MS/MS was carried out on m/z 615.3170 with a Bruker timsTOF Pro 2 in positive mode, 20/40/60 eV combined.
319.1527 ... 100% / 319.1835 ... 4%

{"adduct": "[2M+Na]+", "formula": "C17H20N4O", "fragments": "319.1527 C17H20N4NaO+", "rdbe": "10", "smiles": "CC1(NC(=O)C2CCc3nncn3C2)Cc2ccccc2C1", "name": "N-(2-methyl-2,3-dihydro-1H-inden-2-yl)-5H,6H,7H,8H-[1,2,4]triazolo[4,3-a]pyridine-6-carboxamide"}
